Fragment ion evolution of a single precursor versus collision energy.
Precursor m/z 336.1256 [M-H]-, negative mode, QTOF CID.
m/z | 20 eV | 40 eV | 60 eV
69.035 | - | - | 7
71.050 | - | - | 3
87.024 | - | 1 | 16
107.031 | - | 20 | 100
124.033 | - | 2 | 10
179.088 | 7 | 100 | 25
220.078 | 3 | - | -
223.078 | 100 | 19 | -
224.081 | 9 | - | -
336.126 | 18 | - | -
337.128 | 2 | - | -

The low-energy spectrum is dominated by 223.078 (C12H12FO3-), the high-energy spectrum by 107.031 (C7H4F-).
FRAGMENTS	223.078 C12H12FO3-; 179.088 C11H12FO-; 107.031 C7H4F-; 87.024 C7H3-
FORMULA	C17H20FNO5
SMILES	C1CN(C(=O)c2ccc(F)c(COCC3CC3)c2)C(C(=O)O)CO1
NAME	4-{3-[(cyclopropylmethoxy)methyl]-4-fluorobenzoyl}morpholine-3-carboxylic acid
